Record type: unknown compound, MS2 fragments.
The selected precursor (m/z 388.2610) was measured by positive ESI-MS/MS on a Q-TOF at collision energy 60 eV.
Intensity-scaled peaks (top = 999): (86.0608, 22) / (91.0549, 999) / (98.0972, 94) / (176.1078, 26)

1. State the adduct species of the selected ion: [M+H]+
2. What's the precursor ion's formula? C22H34N3O3+
3. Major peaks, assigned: 98.0972 C6H12N+, 91.0549 C7H7+
4. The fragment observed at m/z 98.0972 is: C6H12N+
5. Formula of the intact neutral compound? C22H33N3O3
6. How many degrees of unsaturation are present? 8
7. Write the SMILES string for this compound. CCCNC(=O)C1(NC(=O)C2CN(Cc3ccccc3)CCO2)CCCCC1
8. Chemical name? 4-benzyl-N-[1-(propylcarbamoyl)cyclohexyl]morpholine-2-carboxamide
